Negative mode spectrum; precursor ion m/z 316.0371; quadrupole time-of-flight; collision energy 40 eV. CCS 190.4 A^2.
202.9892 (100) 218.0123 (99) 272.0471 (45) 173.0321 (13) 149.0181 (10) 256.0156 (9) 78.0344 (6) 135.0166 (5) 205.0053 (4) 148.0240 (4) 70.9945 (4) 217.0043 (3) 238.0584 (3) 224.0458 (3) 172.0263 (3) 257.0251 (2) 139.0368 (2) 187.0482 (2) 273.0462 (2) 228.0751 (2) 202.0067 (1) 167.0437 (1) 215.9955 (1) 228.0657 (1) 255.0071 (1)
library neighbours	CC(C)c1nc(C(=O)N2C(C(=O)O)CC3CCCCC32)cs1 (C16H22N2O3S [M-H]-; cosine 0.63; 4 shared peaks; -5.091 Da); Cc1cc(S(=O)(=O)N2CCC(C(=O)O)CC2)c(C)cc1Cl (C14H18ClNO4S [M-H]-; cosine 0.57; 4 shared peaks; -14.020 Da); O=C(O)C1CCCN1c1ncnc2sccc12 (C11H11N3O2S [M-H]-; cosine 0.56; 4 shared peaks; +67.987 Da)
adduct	[M-H]-
candidate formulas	C12H10F3N3O2S (-0.6 ppm), C10H17Cl2NO6 (+3.4 ppm), C10H4FN9O3 (+7.1 ppm), C7H8ClF4N7O (+9.1 ppm); 73 CHNOPSFCl formulas within 10 ppm
formula	C12H10F3N3O2S
neutral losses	CO2 (carbon dioxide) to 272.0471
groups	carboxylic acid, pyrazole, thiazole, trifluoromethyl
smiles	Cc1sc(C=Cc2cc(C(F)(F)F)nn2C)nc1C(=O)O
name	5-methyl-2-{2-[1-methyl-3-(trifluoromethyl)-1H-pyrazol-5-yl]ethenyl}-1,3-thiazole-4-carboxylic acid
